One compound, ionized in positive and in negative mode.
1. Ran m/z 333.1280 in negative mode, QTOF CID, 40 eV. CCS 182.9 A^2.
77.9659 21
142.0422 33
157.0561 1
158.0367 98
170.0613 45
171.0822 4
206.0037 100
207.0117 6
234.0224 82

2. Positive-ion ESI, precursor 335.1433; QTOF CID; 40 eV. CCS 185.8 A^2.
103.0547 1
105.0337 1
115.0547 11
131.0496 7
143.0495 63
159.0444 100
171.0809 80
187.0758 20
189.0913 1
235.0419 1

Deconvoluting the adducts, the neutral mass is 334.1353 from 333.1280 as [M-H]-; 334.1360 from 335.1433 as [M+H]+.
{"formula": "C17H22N2O3S", "fragments": "from the [M-H]- precursor, 234.0224 C11H8NO3S-, 207.0117 C10H7O3S-, 206.0037 C10H6O3S-, 142.0422 C10H6O-, 77.9659 NO2S-", "smiles": "CCOc1ccc(S(=O)(=O)NCC(N)C2CC2)c2ccccc12"}
